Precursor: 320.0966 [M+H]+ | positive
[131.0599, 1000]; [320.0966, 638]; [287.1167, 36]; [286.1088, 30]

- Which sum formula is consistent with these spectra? C17H13N5S
- Notes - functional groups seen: thioether, pyridine, imidazole
- Elucidated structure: c1cncc(-c2ccc(SCc3cn4ccccc4n3)nn2)c1
- What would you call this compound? 3-[({imidazo[1,2-a]pyridin-2-yl}methyl)sulfanyl]-6-(pyridin-3-yl)pyridazine
- Instrument: Orbitrap ID-X
- Which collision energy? NCE 20%
